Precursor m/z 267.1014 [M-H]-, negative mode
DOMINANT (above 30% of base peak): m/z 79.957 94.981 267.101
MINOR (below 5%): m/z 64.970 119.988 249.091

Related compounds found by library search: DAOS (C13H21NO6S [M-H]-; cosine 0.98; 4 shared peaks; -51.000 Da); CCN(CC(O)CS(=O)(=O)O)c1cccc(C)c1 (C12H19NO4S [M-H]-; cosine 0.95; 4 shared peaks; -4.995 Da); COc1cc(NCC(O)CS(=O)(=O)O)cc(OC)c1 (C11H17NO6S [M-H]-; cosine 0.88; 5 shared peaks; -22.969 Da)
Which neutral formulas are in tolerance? C11H17N4O2P (-0.9 ppm), C10H13FN6O2 (+1.0 ppm), C9H20N2O5S (-2.3 ppm), C10H21O6P (+4.1 ppm); 13 CHNOPSFCl formulas within 5 ppm
Which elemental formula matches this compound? C9H20N2O5S
Assigned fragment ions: 249.091 C9H17N2O4S-; 94.981 CH3O3S-; 79.957 O3S-
2D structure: C(O)CN1CCN(CC(O)CS(=O)(=O)O)CC1
Molecule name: HEPPSO
Instrument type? Orbitrap ID-X, MSn scans merged into one pseudo-MS2
Which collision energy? stepped or merged NCE 20/40/45/60
